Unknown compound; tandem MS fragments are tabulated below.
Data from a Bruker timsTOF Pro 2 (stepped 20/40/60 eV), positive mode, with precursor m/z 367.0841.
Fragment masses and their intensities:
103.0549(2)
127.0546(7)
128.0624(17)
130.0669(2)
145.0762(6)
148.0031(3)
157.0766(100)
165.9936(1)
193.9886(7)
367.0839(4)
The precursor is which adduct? [M+H]+. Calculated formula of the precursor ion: C16H14F3N4OS+. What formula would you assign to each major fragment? 193.9886 C6H3F3NOS+, 145.0762 C9H9N2+. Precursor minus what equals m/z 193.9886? C10H11N3. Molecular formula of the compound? C16H13F3N4OS. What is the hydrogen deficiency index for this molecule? 11. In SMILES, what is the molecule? Cc1nc(C(F)(F)F)sc1C(=O)NCc1ccc(-c2ccn[nH]2)cc1.
